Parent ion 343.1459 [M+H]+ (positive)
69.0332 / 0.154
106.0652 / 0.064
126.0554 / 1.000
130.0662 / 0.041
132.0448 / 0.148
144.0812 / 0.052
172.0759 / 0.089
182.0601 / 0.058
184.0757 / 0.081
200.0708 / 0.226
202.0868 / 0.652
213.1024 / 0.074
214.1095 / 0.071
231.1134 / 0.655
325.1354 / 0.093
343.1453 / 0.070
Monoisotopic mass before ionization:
342.1380
Possible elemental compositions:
C19H19FN2O3 (+1.9 ppm), C9H17F3N8O3 (+3.1 ppm), C15H23F4O2P (+4.2 ppm), C13H21F3N2O5 (-4.8 ppm), C10H24FN6O2PS (-4.9 ppm); 67 CHNOPSFCl formulas within 10 ppm
Molecular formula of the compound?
C19H19FN2O3
Assign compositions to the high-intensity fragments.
325.1354 C19H18FN2O2+, 202.0868 C12H12NO2+, 200.0708 C12H10NO2+, 184.0757 C12H10NO+, 172.0759 C11H10NO+, 132.0448 C8H6NO+, 126.0554 C6H8NO2+, 69.0332 C4H5O+
Which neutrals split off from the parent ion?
H2O (water) to 325.1354
Total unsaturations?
11
Any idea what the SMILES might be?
CNC(=O)C1(C(=O)Nc2cccc(COc3cccc(F)c3)c2)CC1
Which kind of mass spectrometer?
Bruker timsTOF Pro 2
Collision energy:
20/40/60 eV combined
Collision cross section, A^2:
182.4
